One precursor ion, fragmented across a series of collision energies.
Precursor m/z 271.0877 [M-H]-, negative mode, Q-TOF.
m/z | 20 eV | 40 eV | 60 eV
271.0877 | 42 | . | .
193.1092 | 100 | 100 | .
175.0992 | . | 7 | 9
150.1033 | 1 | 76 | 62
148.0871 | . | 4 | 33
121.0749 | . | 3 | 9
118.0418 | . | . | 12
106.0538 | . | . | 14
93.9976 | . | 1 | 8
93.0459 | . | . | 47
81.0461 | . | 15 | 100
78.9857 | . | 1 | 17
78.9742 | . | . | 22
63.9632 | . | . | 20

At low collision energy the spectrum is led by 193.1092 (C9H13N4O-); at high energy, 81.0461 (C4H5N2-) takes over.
- Candidate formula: C10H16N4O3S
- What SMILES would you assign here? CS(=O)(=O)N1CCCC(c2cc(C(N)=O)[nH]n2)C1
